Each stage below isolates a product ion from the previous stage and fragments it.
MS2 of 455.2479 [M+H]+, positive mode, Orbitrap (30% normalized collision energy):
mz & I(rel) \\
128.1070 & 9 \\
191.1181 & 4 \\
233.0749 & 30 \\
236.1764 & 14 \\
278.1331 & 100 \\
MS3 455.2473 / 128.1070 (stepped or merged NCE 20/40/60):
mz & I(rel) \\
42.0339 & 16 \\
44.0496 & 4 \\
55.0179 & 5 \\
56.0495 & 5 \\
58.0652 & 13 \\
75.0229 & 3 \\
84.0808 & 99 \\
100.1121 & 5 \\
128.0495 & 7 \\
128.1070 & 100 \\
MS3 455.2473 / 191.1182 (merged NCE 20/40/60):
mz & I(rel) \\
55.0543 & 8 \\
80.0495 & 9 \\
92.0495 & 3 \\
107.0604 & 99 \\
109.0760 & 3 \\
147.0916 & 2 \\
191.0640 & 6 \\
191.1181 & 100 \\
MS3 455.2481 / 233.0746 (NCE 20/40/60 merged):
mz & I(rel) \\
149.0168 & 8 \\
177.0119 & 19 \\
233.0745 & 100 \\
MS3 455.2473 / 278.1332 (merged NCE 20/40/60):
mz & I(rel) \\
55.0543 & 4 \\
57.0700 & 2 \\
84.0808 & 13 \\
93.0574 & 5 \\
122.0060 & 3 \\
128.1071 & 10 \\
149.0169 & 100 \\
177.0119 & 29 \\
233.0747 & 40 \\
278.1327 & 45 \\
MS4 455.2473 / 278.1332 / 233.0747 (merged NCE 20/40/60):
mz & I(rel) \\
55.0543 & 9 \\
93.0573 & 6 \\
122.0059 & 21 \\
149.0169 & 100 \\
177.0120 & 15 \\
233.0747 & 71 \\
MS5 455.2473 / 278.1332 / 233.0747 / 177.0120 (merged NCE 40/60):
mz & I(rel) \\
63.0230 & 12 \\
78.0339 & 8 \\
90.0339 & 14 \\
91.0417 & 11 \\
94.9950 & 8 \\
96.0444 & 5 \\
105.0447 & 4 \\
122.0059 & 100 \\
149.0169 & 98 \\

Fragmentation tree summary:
C25H35N4O2S+, minus C18H21N3OS gives C7H14NO+
C25H35N4O2S+, minus C14H20N2OS gives C11H15N2O+
C25H35N4O2S+, minus C13H22N2O gives C12H13N2OS+
C25H35N4O2S+, minus C11H15NO gives C14H20N3OS+, minus C2H7N gives C12H13N2OS+, minus C4H8 gives C8H5N2OS+
{"formula": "C25H34N4O2S", "smiles": "CN(C)CCCCC(=O)Nc1ccc(NC(=S)NC(=O)c2ccc(C(C)(C)C)cc2)cc1", "name": "Tenovin-6"}
